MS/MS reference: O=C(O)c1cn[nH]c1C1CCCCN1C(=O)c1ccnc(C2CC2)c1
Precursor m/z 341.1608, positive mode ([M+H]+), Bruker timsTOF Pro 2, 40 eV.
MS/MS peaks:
peak_mz: 91.0547, 117.0579, 118.0658, 120.0814, 146.0605, 148.0764, 161.0718, 163.0871, 176.0829, 194.0933, 230.0933, 341.1614
Rel. Int.: 19, 11, 60, 100, 78, 33, 18, 22, 44, 22, 11, 40
ann: -, C8H7N+, C8H8N+, C8H10N+, C9H8NO+, C9H10NO+, C9H9N2O+, C9H11N2O+, C9H10N3O+, C9H12N3O2+, -, C18H21N4O3+
